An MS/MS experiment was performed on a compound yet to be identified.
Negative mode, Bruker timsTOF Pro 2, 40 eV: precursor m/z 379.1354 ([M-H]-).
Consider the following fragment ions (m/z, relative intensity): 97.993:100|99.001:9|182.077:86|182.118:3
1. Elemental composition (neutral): C19H20N6OS
2. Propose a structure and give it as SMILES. O=C(Nc1cnc(-c2ccccc2)nc1)N1CCC(Nc2nccs2)CC1
3. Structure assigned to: N-(2-phenylpyrimidin-5-yl)-4-[(1,3-thiazol-2-yl)amino]piperidine-1-carboxamide
